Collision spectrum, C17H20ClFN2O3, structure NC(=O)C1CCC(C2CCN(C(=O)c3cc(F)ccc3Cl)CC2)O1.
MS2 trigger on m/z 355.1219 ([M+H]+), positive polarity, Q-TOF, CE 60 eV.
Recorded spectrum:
156.9858; 100 | 128.9906; 56 | 91.0546; 9 | 108.9845; 6 | 93.0702; 3 | 77.0390; 3
Collision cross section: 173.4
